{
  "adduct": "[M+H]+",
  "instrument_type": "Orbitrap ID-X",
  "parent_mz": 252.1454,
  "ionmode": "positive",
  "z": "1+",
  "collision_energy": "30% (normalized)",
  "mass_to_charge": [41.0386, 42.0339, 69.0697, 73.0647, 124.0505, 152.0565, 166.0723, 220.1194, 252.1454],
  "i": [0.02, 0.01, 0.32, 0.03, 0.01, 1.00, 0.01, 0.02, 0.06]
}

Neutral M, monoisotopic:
251.1382
Can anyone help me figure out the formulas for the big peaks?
152.0565 C5H6N5O+, 73.0647 C4H9O+, 69.0697 C5H9+
The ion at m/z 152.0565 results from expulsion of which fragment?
C6H12O
Elemental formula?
C11H17N5O2
What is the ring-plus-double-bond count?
6
Report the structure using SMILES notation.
COC(C)(C)CCn1cnc2c(nnn2C)c1=O
